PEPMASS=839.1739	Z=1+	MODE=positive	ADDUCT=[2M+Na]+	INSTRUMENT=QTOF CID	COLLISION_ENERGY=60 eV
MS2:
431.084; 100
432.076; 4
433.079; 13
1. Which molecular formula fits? C17H20N4O4S2
